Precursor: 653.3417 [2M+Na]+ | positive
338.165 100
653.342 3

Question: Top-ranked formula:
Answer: C15H23F2N3O2
Question: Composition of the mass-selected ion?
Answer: C30H46F4N6NaO4+
Question: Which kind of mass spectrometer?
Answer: Bruker timsTOF Pro 2
Question: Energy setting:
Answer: 20 eV
Question: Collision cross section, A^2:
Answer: 258.9
